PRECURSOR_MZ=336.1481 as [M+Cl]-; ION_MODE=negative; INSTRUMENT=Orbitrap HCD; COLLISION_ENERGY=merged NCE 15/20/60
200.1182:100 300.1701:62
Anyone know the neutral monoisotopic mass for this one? 301.1790. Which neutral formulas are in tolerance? C17H23N3O2 (-1.1 ppm), C12H23F4N3O (+3.2 ppm), C10H23N9S (-3.4 ppm), C10H20FN9O (+4.0 ppm), C12H26F3N3S (-4.2 ppm); 10 CHNOPSFCl formulas within 5 ppm. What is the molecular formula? C17H23N3O2. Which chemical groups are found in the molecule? carbamate; benzene ring; piperidine; imidazole. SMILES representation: CC(C)(C)OC(=O)N1CCCC(c2nc3ccccc3[nH]2)C1.
